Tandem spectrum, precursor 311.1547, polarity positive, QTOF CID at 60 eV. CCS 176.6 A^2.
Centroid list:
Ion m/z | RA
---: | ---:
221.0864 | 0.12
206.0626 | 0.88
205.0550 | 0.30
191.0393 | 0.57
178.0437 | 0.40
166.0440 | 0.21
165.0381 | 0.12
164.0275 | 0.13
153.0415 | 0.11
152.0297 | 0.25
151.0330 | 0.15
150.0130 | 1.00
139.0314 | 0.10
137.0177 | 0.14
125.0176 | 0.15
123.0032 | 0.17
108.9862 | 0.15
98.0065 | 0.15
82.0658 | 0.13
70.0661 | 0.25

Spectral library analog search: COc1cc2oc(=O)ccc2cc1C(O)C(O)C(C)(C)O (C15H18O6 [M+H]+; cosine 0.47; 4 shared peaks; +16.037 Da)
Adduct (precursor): [M+H]+
What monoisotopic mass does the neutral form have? 310.1463
Candidate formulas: C15H28Cl2O2 (+2.5 ppm), C14H22N4O2S (+3.5 ppm), C16H20F2N2O2 (-6.0 ppm); 30 CHNOPSFCl formulas within 10 ppm
Elemental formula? C14H22N4O2S
Best-matching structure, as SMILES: CCOCC(O)CN1CCN(c2snc(C)c2C#N)CC1
